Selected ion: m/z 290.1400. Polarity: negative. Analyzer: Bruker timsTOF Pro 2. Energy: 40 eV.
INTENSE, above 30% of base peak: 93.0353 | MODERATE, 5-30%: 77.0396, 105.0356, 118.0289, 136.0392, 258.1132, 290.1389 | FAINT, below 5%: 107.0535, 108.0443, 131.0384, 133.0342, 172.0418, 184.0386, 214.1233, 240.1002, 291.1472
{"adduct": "[M-H]-", "precursor_ion": "C16H20NO4-", "formula": "C16H21NO4", "smiles": "COc1ccccc1C(=O)N1CCCCC1CCC(=O)O", "name": "3-[1-(2-methoxybenzoyl)piperidin-2-yl]propanoic acid"}
